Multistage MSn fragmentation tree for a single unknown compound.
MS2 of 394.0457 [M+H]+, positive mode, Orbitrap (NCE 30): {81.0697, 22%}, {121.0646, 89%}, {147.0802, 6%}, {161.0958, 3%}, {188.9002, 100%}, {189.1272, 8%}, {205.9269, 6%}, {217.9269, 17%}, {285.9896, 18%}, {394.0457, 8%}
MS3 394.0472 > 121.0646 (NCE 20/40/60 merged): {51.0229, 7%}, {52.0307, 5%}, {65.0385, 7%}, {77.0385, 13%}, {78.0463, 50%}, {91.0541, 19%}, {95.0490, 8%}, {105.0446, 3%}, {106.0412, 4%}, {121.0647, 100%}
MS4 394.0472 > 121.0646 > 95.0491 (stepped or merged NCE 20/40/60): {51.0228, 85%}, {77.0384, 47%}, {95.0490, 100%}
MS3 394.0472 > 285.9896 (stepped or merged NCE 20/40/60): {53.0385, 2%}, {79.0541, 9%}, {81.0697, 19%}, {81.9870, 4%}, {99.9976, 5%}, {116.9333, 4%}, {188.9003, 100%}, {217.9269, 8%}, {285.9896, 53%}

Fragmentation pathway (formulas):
C18H21BrNO2S+ -(C10H12BrNOS)-> C8H9O+ -(C2H2)-> C6H7O+
C18H21BrNO2S+ -(C7H8O)-> C11H13BrNOS+
formula	C18H20BrNO2S
smiles	COc1ccc(C2CCCCN(C(=O)c3cc(Br)cs3)C2)cc1
